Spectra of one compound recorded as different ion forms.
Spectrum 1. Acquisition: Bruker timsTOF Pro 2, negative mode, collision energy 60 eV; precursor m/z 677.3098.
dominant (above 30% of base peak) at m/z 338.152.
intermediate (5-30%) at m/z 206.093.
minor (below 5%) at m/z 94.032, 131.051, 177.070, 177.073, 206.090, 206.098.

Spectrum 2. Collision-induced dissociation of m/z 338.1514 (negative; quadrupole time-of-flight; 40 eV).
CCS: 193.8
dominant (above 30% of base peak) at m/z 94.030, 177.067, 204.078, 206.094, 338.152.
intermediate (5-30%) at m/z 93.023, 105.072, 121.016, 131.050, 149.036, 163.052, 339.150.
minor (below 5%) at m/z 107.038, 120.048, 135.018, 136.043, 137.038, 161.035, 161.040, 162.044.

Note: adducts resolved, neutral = 339.1585 from 677.3098 as [2M-H]-, 339.1587 from 338.1514 as [M-H]-.
Determine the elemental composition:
C19H21N3O3
Fragmentation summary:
from the [M-H]- precursor, 206.094 C10H12N3O2-, 204.078 C10H10N3O2-, 177.067 C9H9N2O2-, 131.050 C9H7O-, 94.030 C5H4NO-
2D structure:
Cc1ccccc1CC(=O)N1CCN(C(=O)c2ccc(=O)[nH]c2)CC1
